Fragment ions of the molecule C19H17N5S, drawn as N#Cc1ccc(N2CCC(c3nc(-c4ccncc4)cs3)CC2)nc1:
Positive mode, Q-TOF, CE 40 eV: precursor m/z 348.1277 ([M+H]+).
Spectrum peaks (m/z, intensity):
large (above 30% of base peak): [348.1279 [C19H18N5S+]]
medium (5-30%): [229.0801 [C13H13N2S+] 184.0881 [C11H10N3+] 203.0644 [C11H11N2S+] 136.0226 [C7H6NS+] 132.0565 [C7H6N3+] 202.0568 [C11H10N2S+] 189.0490 [C10H9N2S+] 163.0331 [C8H7N2S+] 217.0799 [C12H13N2S+] 215.0642 [C12H11N2S+]]
small (below 5%): [201.0488 [C11H9N2S+] 151.0332 176.0410 [C9H8N2S+] 196.0910 214.0561 [C12H10N2S+] 346.1130 104.0501 [C7H6N+]]
Collision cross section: 174.0
